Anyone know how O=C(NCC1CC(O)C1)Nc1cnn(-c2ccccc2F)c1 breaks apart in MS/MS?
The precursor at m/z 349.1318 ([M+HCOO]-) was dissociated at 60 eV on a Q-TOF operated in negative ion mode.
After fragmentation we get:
95.0304  100
149.0512  75
148.0424  60
148.0478  36
120.0255  33
96.0454  21
82.0306  18
182.0391  16
102.0335  10
147.0506  8
148.0535  8
98.0600  8
66.0341  8
84.0473  7
156.0572  7
